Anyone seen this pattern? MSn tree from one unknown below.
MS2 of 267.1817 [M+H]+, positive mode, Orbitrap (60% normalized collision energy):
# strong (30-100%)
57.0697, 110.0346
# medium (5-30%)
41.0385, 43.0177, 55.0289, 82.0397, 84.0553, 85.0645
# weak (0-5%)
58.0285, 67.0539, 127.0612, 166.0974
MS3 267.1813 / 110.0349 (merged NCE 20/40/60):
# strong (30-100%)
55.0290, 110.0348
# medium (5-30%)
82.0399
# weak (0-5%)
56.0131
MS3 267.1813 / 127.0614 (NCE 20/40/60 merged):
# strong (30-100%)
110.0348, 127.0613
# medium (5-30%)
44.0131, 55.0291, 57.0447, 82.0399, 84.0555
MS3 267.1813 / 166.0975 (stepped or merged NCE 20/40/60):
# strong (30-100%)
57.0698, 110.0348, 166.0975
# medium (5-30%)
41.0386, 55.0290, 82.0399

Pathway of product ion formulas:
C13H23N4O2+, minus C9H19NO gives C4H4N3O+
C13H23N4O2+, minus C9H16O gives C4H7N4O+
C13H23N4O2+, minus C5H11NO gives C8H12N3O+
Formula: C13H22N4O2
Any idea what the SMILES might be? CC(C)Cn1cc(NC(=O)NC2(C)CCOC2)cn1
